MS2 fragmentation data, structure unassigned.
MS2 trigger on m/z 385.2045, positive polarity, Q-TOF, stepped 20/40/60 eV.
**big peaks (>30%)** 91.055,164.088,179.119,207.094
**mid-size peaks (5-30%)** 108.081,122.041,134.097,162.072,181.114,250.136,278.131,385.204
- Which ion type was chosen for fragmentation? [M+H]+
- Fragment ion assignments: 278.131 C14H17FN3O2+; 207.094 C11H12FN2O+; 181.114 C10H14FN2+; 164.088 C10H11FN+; 91.055 C7H7+
- Propose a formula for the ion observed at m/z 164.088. C10H11FN+
- If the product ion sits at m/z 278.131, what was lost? C7H9N
- Peaks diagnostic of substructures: 91.055 = benzyl/tropylium
- Top-ranked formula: C21H25FN4O2
- Rings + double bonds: 11
- Structure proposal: CC(NC(=O)NC1CCN(c2ccccc2F)C1)C(=O)NCc1ccccc1
